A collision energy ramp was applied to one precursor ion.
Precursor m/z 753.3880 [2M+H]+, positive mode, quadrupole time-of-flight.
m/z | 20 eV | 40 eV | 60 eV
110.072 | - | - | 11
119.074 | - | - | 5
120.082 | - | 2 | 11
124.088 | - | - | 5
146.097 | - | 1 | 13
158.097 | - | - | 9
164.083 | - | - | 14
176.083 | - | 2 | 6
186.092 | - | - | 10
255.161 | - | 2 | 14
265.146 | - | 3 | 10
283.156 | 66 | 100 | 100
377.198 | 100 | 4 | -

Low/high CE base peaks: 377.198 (C22H25N4O2+) / 283.156 (C16H19N4O+).
1. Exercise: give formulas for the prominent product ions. 377.198 C22H25N4O2+, 283.156 C16H19N4O+, 265.146 C16H17N4+, 255.161 C15H19N4+, 164.083 C8H10N3O+, 146.097 C10H12N+, 120.082 C8H10N+, 110.072 C5H8N3+
2. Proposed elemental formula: C22H24N4O2
3. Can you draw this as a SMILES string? Cc1c(COc2ccccc2)cccc1NC1CCN(c2cnn(C)c2)C1=O
4. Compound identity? 1-(1-methyl-1H-pyrazol-4-yl)-3-{[2-methyl-3-(phenoxymethyl)phenyl]amino}pyrrolidin-2-one
